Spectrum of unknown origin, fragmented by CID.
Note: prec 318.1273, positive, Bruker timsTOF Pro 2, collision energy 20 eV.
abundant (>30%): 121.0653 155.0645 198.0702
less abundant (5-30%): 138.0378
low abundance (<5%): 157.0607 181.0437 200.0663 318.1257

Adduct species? [M+H]+
Formula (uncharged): C16H19N3O2S
Substructures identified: urea, furan, thiazole
Resolved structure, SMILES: o1ccc2c1CCCC2NC(=O)NCc1csc(C2CC2)n1
